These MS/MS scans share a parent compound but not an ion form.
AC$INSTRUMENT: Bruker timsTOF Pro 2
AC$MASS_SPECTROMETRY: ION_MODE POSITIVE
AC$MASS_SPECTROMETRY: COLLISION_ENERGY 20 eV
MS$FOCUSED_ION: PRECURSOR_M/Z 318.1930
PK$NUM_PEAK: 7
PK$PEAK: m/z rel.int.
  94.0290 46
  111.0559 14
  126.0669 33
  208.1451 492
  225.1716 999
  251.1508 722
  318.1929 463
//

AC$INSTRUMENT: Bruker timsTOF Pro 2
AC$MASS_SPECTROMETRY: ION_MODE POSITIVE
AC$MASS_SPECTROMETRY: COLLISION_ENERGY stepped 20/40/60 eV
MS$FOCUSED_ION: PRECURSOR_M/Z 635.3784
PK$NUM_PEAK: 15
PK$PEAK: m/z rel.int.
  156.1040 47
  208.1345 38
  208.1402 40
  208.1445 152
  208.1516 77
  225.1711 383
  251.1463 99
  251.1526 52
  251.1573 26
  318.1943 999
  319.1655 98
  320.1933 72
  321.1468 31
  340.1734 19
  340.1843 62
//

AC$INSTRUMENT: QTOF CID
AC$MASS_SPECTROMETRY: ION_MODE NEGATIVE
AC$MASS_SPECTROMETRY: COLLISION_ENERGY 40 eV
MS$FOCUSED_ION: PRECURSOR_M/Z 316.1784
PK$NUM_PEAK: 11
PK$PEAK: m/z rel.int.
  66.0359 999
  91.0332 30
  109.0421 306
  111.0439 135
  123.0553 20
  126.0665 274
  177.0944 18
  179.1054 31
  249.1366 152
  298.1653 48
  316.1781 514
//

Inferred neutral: 317.1857 from 318.1930 as [M+H]+; 317.1856 from 635.3784 as [2M+H]+; 317.1857 from 316.1784 as [M-H]-
Formula: C16H23N5O2
Fragments: from the [M-H]- precursor, 298.1653 C16H20N5O-; 249.1366 C12H17N4O2-; 126.0665 C5H8N3O-; 109.0421 C5H5N2O-; 66.0359 C4H4N-
Smiles: Cn1nc(CC2CCCCC2NC(=O)c2ccc[nH]2)n(C)c1=O
